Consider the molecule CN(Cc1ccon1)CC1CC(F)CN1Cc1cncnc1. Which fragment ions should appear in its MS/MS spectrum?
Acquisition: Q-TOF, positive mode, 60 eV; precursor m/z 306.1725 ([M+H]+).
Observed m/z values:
# Abundant (> 30 %)
66.034 [C4H4N+] / 93.045 [C5H5N2+]
# Less abundant (5–30 %)
194.109 [C10H13FN3+]
